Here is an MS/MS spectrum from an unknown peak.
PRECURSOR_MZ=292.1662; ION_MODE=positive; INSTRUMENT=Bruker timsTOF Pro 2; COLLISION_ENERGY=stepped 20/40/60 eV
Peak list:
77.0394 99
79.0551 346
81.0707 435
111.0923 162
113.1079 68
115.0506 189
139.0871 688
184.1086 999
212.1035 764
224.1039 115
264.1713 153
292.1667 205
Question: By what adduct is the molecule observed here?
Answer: [M+H]+
Question: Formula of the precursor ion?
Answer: C15H22N3O3+
Question: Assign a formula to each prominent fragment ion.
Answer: 264.1713 C14H22N3O2+; 212.1035 C9H14N3O3+; 184.1086 C8H14N3O2+; 139.0871 C7H11N2O+; 115.0506 C4H7N2O2+; 111.0923 C6H11N2+; 81.0707 C6H9+; 79.0551 C6H7+
Question: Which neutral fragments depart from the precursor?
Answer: CO (carbon monoxide) to 264.1713
Question: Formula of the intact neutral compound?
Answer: C15H21N3O3
Question: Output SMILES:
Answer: O=C(C(=O)N1CCC12CCC2)N1CCN(C2CC2)C(=O)C1
